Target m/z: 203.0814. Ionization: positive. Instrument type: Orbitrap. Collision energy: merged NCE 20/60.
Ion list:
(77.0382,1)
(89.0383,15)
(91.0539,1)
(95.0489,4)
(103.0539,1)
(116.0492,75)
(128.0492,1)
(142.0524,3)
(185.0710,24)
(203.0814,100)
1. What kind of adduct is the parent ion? [M+H]+
2. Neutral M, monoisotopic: 202.0742
3. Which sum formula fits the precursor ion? C11H11N2O2+
4. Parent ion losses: H2O (water) to 185.0710
5. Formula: C11H10N2O2
6. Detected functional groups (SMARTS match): carboxylic acid; benzene ring; pyrazole
7. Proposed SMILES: Cn1nc(C(=O)O)cc1-c1ccccc1
8. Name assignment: 1-Methyl-5-phenyl-1H-pyrazole-3-carboxylic acid
